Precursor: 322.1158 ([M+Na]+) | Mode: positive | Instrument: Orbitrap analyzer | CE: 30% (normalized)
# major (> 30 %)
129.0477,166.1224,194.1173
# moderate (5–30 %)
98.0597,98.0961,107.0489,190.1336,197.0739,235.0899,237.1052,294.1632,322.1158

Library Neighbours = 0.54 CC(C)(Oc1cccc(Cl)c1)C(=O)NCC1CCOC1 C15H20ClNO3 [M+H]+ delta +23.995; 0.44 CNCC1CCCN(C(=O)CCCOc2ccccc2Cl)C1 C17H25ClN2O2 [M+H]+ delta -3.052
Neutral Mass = 299.1270
Formula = C16H17N3O3
Fragments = 98.0597 C5H8NO+
